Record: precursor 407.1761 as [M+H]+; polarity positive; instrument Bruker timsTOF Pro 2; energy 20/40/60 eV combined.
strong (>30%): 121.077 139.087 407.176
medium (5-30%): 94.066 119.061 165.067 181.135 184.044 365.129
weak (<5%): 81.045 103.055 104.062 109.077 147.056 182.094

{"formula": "C19H26N4O4S", "smiles": "CC(NC(=O)C1CCOC1c1ccnn1C(C)C)c1cccc(S(N)(=O)=O)c1"}
